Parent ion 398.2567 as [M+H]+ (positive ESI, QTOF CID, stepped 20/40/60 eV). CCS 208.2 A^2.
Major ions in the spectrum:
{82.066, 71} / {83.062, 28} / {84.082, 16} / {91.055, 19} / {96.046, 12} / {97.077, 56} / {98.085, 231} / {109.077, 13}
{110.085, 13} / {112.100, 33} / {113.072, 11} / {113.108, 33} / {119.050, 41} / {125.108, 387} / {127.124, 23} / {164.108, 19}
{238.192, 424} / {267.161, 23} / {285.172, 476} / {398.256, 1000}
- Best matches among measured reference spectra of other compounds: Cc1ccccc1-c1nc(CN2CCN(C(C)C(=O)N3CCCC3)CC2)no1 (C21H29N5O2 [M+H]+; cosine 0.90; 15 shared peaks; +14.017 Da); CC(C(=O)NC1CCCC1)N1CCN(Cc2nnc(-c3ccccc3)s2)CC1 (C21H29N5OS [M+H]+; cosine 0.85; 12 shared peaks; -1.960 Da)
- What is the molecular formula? C22H31N5O2
- Parent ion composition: C22H32N5O2+
- What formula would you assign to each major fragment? 285.172 C16H21N4O+, 238.192 C13H24N3O+, 125.108 C7H13N2+
- Structural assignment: Cc1ccccc1-c1nc(CN2CCN(C(C)C(=O)NC3CCCC3)CC2)no1
- Putative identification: N-cyclopentyl-2-(4-{[5-(2-methylphenyl)-1,2,4-oxadiazol-3-yl]methyl}piperazin-1-yl)propanamide
